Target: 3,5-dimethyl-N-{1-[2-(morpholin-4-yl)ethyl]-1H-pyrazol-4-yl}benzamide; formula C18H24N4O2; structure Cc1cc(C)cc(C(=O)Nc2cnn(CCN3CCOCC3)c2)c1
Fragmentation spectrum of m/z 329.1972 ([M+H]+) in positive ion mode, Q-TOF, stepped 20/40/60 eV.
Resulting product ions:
114.092 (100, C6H12NO+), 329.198 (57, C18H25N4O2+), 70.065 (9, C4H8N+), 84.081 (6, C5H10N+)
